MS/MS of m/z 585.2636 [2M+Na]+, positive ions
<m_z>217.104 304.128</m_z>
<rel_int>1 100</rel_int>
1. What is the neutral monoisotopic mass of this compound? 281.1376
2. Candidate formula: C13H19N3O4
3. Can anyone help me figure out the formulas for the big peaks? 304.128 C13H19N3NaO4+
4. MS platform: Bruker timsTOF Pro 2
5. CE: stepped 20/40/60 eV
6. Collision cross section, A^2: 227.9
